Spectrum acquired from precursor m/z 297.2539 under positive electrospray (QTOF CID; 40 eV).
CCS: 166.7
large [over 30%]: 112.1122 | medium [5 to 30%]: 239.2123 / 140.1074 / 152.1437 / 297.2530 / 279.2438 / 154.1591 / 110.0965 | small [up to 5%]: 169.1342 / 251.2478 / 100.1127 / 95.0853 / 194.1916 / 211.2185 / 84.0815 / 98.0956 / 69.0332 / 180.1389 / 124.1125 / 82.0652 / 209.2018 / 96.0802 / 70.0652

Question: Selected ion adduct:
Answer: [M+H]+
Question: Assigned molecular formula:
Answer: C17H32N2O2
Question: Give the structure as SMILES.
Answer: CC1CCCCN1CCC1CCN(C(=O)C(C)(C)O)CC1
